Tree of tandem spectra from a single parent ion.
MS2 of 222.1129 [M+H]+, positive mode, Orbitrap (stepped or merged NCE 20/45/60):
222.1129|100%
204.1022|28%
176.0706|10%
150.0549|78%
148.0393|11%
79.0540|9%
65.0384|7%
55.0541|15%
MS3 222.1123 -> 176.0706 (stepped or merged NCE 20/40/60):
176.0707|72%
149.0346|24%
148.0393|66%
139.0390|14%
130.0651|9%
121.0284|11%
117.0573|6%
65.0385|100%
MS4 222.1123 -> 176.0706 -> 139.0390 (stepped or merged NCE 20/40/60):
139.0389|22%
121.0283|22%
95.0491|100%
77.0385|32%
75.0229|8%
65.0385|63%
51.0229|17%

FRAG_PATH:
C12H16NO3+ -(C2H6O)-> C10H10NO2+
formula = C12H15NO3
smiles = O=C(O)c1ccc(N2CCC(O)CC2)cc1
